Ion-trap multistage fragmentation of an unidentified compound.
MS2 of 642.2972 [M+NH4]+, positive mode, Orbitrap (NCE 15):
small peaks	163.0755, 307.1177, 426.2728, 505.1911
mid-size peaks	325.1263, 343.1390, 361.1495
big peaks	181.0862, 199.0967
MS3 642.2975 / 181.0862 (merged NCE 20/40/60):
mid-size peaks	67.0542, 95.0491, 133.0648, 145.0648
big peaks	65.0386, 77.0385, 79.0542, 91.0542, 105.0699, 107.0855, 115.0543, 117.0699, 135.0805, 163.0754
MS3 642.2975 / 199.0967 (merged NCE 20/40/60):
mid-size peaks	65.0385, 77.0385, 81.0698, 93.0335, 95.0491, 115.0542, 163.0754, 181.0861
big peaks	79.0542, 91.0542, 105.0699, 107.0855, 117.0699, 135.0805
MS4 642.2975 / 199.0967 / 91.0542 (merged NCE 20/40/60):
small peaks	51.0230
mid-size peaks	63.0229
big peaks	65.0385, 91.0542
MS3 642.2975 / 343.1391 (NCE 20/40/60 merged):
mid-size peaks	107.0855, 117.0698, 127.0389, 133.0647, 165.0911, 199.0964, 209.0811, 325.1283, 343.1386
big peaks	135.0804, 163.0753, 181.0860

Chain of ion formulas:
C27H48NO16+, minus C17H35NO13 gives C10H13O3+
C27H48NO16+, minus C17H33NO12 gives C10H15O4+, minus C3H8O4 gives C7H7+
C27H48NO16+, minus C11H25NO8 gives C16H23O8+
formula	C27H44O16
smiles	CC(C)CC(=O)OC1OC=C(COC2OC(COC3OC(CO)C(O)C(O)C3O)C(O)C(O)C2O)C2CC(O)C(CO)C12
name	Kanokoside D
